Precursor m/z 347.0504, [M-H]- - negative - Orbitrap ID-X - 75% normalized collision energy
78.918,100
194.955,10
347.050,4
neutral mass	348.0586
formula	C15H17BrN4O
class	Benzene and substituted derivatives / Benzoic acids and derivatives
smiles	c12nc[nH]c1cc(Br)cc2C(=O)NC1CN2CCC1CC2
